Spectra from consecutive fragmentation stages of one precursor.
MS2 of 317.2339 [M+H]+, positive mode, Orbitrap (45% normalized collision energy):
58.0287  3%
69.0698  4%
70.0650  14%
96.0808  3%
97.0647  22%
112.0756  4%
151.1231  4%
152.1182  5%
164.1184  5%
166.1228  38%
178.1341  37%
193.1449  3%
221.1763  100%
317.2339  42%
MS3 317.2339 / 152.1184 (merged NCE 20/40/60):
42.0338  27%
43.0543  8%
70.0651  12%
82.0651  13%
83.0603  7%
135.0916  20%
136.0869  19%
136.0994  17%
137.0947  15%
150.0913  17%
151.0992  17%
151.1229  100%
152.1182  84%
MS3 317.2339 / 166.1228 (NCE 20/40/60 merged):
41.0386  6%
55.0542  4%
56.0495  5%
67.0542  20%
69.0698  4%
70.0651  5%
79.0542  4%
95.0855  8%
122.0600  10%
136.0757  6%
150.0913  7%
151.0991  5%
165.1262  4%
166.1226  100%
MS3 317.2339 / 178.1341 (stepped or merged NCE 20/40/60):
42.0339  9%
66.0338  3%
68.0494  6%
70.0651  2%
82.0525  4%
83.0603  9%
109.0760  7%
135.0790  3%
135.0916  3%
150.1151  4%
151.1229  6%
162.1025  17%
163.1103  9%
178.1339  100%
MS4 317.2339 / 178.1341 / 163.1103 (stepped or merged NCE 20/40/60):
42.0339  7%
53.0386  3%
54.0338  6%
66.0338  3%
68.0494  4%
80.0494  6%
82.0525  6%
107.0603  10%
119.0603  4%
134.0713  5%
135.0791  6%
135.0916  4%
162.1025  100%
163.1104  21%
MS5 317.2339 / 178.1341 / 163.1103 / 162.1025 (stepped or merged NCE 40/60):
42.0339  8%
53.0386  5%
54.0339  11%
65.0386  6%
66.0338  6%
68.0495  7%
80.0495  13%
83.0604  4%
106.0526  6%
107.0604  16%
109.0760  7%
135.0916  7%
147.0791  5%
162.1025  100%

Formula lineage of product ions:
C18H29N4O+, minus C10H15NO gives C8H14N3+
C18H29N4O+, minus C8H13N3 gives C10H16NO+
C18H29N4O+, minus C8H13NO gives C10H16N3+, minus CH3 gives C9H13N3+, minus H gives C9H12N3+
What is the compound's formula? C18H28N4O
Give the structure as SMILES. Cc1cc(N2CCN(C(=O)C3CC3(C)C)CC2)nc(C(C)C)n1
